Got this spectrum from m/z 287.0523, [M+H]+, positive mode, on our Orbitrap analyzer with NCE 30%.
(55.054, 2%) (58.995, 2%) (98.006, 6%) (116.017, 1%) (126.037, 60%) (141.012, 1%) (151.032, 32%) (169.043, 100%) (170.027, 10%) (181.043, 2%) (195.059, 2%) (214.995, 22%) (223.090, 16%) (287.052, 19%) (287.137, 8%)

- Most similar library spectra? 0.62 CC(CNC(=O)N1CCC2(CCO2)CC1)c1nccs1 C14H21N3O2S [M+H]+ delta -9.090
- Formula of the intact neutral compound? C11H14N2O3S2
- Main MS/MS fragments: 214.995 C7H7N2O2S2+, 169.043 C7H9N2OS+, 151.032 C7H7N2S+, 126.037 C6H8NS+, 98.006 C4H4NS+
- Which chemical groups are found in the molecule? amide, sulfonamide, thiazole
- What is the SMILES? O=C(NS(=O)(=O)C1CCC1)c1cnc(C2CC2)s1
